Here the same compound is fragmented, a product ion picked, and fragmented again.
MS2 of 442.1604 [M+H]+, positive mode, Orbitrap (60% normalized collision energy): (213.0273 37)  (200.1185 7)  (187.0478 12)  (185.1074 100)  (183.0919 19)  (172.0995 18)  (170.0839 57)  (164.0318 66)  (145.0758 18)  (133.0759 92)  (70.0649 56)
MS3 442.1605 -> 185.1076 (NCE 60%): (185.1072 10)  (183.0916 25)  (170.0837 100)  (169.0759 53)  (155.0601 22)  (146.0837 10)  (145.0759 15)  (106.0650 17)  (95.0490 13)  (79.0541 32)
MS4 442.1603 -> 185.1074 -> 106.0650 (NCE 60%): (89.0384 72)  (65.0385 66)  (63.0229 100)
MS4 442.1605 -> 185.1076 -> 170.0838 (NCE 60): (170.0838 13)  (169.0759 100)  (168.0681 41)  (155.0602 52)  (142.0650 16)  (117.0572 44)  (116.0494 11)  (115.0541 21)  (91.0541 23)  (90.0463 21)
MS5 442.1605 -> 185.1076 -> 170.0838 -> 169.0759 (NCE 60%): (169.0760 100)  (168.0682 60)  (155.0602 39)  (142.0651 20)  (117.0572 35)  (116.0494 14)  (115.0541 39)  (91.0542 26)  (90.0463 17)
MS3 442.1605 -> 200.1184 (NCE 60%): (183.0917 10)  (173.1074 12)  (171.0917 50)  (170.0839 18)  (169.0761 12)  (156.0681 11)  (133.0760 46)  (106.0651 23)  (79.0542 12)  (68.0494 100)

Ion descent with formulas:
C21H19F3N7O+ -(C9H6F3N5O)-> C12H13N2+ -(CH3)-> C11H10N2+ -(H)-> C11H9N2+
C21H19F3N7O+ -(C9H5F3N4O)-> C12H14N3+
Q: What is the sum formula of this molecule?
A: C21H18F3N7O
Q: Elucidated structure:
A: Cc1ccc2nc(C3CCCN3C(=O)c3cn(-c4ccc(C(F)(F)F)cn4)nn3)[nH]c2c1
